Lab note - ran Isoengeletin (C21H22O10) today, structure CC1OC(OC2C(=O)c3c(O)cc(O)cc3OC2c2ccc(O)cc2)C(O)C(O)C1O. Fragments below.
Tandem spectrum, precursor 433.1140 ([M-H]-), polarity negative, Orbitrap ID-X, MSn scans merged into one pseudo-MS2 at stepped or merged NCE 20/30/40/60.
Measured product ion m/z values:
High (above 30% of base peak): 151.0037 152.0110 178.9984 269.0454 63.0239 259.0609 433.1159 65.0032
